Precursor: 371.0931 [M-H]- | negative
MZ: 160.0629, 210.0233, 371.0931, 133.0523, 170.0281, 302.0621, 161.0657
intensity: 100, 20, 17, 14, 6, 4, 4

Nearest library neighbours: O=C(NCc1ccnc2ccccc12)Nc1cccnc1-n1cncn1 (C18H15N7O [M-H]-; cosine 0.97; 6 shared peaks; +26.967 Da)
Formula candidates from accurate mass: C16H16N6O3S (-0.2 ppm), C14H18F5N2O2P (-6.0 ppm), C16H21O8P (+8.0 ppm); 141 CHNOPSFCl formulas within 10 ppm
Best-fit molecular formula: C16H16N6O3S
Proposed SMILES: O=S(C)(=O)c1ccc(CNC(=O)Nc2cccnc2-n2cncn2)cc1
MS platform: Bruker timsTOF Pro 2
Energy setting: 20 eV
Collision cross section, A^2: 182.8
